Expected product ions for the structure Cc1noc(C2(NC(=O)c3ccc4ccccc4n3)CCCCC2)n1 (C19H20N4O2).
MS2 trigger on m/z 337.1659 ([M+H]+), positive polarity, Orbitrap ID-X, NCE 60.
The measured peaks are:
{79.0540|3%(C6H7+) 81.0695|32%(C6H9+) 109.0645|2%(C7H9O+) 111.0550|3%(C5H7N2O+) 128.0491|20%(C9H6N+) 146.0597|100%(C9H8NO+) 155.0600|2%(C10H7N2+) 165.1019|6%(C9H13N2O+) 174.0548|6% 225.1385|5%(C15H17N2+) 235.1230|4%(C16H15N2+)}
